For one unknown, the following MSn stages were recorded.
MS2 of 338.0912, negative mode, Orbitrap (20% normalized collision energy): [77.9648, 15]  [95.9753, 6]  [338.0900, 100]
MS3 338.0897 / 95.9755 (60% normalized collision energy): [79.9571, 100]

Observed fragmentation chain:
C12H20NO8S-, minus C12H18O5 gives H2NO3S-
The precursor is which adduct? [M-H]-
Best-fit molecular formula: C12H21NO8S
State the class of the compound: Dioxolopyrans
Any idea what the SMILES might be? O(CC12OCC3OC(C)(C)OC3C1OC(C)(C)O2)S(N)(=O)=O
Molecule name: topiramate
